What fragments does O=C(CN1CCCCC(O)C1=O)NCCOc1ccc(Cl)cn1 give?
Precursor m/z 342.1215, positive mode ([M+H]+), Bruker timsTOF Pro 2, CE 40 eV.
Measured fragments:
70.0660/4,85.0654/8,96.0814/7,114.0920/100,142.0869/56,167.1185/11,195.1134/2,213.1242/30
Collision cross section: 170.2
